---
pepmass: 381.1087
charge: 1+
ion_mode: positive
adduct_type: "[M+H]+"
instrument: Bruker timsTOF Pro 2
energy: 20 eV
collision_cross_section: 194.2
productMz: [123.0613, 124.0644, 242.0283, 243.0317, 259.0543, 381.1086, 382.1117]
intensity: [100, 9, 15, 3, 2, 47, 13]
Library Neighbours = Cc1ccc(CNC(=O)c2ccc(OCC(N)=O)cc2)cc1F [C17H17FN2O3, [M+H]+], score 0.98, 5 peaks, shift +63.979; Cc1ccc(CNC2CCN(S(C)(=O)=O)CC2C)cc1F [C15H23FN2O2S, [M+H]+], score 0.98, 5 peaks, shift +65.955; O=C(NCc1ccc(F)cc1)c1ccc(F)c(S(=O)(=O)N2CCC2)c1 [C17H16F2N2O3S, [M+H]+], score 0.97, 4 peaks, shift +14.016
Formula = C18H18F2N2O3S
Precursor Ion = C18H19F2N2O3S+
Groups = amide, sulfonamide, benzene ring, aryl fluoride
Smiles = Cc1ccc(CNC(=O)c2ccc(F)c(S(=O)(=O)N3CCC3)c2)cc1F
